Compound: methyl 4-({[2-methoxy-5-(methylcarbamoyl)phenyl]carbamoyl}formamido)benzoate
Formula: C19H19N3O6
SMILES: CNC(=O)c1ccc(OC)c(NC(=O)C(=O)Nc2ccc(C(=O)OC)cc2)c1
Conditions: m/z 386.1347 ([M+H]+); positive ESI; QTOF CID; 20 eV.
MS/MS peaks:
mz,intensity,formula
124.076,5,C7H10NO+
146.024,13,C8H4NO2+
150.055,4,C8H8NO2+
152.070,5,C8H10NO2+
176.035,5,C9H6NO3+
178.050,2,C9H8NO3+
181.098,14,C9H13N2O2+
207.077,12,C10H11N2O3+
354.109,85,C18H16N3O5+
355.094,100,C18H15N2O6+
386.136,38,C19H20N3O6+
